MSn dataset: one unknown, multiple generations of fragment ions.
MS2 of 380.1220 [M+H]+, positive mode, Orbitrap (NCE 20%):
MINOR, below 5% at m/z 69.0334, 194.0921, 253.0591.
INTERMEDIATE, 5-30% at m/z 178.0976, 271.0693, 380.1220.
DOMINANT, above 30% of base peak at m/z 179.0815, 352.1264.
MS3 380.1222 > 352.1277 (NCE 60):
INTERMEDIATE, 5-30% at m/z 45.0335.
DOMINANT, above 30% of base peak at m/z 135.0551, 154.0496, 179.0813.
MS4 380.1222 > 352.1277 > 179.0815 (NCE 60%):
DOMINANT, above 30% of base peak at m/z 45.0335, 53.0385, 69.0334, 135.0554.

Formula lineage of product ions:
C18H17F3N3O3+ -(CO)-> C17H17F3N3O2+ -(C8H6F3N)-> C9H11N2O2+
Composition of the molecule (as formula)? C18H16F3N3O3. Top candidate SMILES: N1(C(=O)c2cc(C3CC3)on2)CCNC(=O)C1c1ccc(C(F)(F)F)cc1.
